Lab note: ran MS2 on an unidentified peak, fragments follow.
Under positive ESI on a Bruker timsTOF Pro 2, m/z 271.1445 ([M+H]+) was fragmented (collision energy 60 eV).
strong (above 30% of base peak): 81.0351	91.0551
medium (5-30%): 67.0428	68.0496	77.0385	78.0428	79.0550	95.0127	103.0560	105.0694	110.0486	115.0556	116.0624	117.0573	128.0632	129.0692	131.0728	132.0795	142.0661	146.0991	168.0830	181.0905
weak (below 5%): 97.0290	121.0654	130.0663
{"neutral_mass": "270.1368", "fragments": "129.0692 C10H9+; 91.0551 C7H7+; 81.0351 C5H5O+", "formula": "C16H18N2O2", "rdbe": "9", "smiles": "O=C(c1ccc(CN)o1)N1CCc2ccccc2C1C", "name": "1-[5-(1-methyl-1,2,3,4-tetrahydroisoquinoline-2-carbonyl)furan-2-yl]methanamine"}
